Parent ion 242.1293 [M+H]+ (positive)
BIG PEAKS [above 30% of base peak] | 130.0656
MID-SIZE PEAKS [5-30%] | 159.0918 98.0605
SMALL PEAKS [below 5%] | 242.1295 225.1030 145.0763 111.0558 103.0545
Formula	C14H15N3O
Name	2-methyl-4-({[(5-methyl-1,2-oxazol-3-yl)methyl]amino}methyl)benzonitrile
Smiles	Cc1cc(CNCc2ccc(C#N)c(C)c2)no1
Instrument	Bruker timsTOF Pro 2
Collision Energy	20 eV
Ccs	165.4
